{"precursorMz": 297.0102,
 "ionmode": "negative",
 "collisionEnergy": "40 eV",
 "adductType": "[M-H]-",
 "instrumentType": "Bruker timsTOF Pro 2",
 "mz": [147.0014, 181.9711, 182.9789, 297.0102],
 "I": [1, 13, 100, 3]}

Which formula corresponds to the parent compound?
C12H11ClN2O3S
Functional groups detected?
amide; benzene ring; thiazole; aryl chloride
Structure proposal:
O=C(Nc1nc2cc(Cl)ccc2s1)C1COCCO1
